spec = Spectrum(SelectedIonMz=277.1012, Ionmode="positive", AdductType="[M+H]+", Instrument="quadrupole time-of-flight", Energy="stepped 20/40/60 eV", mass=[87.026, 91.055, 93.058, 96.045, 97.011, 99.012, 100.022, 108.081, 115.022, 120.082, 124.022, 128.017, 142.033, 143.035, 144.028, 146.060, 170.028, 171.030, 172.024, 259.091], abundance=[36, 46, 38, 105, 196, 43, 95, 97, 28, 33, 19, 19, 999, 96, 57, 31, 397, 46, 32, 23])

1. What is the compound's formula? C14H16N2O2S
2. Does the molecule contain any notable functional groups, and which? amide; thioether; benzene ring
3. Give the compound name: 2-{[(5-methyl-1,2-oxazol-3-yl)methyl]sulfanyl}-N-(4-methylphenyl)acetamide
4. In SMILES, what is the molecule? Cc1ccc(NC(=O)CSCc2cc(C)on2)cc1
